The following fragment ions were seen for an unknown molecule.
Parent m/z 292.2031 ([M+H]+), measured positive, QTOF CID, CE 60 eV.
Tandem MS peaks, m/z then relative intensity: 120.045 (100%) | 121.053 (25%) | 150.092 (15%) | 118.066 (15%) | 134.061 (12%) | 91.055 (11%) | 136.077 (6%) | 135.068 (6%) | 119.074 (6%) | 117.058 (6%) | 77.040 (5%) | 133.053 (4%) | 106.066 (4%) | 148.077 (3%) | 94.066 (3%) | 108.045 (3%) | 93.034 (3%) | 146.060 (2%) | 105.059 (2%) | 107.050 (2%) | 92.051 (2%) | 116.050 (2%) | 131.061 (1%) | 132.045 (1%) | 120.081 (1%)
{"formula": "C16H25N3O2", "smiles": "COc1ccccc1N1CCN(C(=O)C(C)(C)CN)CC1", "name": "3-amino-1-[4-(2-methoxyphenyl)piperazin-1-yl]-2,2-dimethylpropan-1-one"}
